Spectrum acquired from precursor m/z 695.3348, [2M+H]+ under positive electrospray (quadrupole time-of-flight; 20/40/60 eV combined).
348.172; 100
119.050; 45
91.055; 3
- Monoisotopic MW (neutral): 347.1634
- Which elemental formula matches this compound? C21H21N3O2
- Which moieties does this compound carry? amide; nitrile; benzene ring; piperidine
- Give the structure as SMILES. Cc1ccccc1C(=O)N1CCC(C(=O)Nc2cccc(C#N)c2)CC1
